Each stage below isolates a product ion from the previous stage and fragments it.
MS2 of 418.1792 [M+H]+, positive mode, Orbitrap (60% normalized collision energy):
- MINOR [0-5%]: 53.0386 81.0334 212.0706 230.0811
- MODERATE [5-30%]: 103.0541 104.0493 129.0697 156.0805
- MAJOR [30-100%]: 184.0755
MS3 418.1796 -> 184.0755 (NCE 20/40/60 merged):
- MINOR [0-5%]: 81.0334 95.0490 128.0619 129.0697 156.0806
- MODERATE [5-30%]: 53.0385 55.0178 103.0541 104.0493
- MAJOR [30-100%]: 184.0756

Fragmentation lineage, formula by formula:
C21H28N3O4S+ -(C9H18N2O3S)-> C12H10NO+
formula: C21H27N3O4S
smiles: CCS(=O)(=O)N(C)C1CCN(C(=O)c2nc(-c3ccccc3)oc2C2CC2)CC1
